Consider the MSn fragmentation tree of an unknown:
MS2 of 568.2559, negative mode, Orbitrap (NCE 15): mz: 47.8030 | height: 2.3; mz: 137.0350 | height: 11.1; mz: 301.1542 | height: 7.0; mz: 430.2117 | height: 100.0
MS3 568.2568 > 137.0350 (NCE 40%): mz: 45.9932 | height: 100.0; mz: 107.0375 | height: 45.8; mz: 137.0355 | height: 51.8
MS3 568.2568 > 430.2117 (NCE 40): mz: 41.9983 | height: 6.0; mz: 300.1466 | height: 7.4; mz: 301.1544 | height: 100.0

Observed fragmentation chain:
C32H34N5O5- -(C26H29N3O3)-> C6H5N2O2-
C32H34N5O5- -(C6H6N2O2)-> C26H28N3O3-
Adduct: [M-H]-
Formula: C32H35N5O5
Smiles: c1(OC)ccc(C2(CNC(=O)C(Cc3c[nH]c4ccccc34)NC(=O)Nc3ccc([N+](=O)[O-])cc3)CCCCC2)cc1
Name: ML-18
